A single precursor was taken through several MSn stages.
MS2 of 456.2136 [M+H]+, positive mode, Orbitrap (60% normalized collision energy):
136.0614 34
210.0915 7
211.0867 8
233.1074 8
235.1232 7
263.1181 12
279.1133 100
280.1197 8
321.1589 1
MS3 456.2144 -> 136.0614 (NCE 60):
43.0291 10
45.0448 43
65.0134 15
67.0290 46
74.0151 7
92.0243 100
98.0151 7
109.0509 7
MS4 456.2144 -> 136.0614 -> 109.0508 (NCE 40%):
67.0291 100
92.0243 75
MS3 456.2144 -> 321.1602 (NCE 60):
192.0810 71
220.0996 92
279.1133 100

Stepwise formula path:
C25H26N7O2+ -(C20H20N2O2)-> C5H6N5+ -(CHN)-> C4H5N4+
C25H26N7O2+ -(C5H5N5)-> C20H21N2O2+
Q: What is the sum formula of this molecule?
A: C25H25N7O2
Q: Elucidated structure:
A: CC(Nc1ncnc(N)c1C#N)c1cc2cccc(-c3ccc(=O)n(C)c3)c2c(=O)n1C(C)C
